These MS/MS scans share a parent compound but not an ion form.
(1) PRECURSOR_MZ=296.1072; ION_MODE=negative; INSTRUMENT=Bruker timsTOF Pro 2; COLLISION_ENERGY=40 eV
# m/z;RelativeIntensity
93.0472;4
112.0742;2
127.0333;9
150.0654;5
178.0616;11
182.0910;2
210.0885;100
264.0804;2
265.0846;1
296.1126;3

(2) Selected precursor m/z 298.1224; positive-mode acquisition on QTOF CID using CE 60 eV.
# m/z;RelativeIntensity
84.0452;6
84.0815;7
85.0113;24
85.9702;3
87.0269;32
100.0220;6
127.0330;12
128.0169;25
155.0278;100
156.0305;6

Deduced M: 297.1145 from 296.1072 as [M-H]-; 297.1151 from 298.1224 as [M+H]+.
Q: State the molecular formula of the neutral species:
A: C13H19N3O3S
Q: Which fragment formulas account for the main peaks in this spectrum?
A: from the [M-H]- precursor, 127.0333 C5H7N2S-, 93.0472 C5H5N2-
Q: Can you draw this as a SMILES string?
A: COC1CCCN(C(=O)C(=O)Nc2nc(C)c(C)s2)C1
